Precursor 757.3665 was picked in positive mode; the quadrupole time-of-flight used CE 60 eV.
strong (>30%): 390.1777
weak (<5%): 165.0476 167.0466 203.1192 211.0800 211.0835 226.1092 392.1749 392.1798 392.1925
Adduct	[2M+Na]+
Formula	C21H25N3O3
Smiles	CCOc1ccccc1NC(=O)C(C)Nc1cccc(N2CCCC2=O)c1
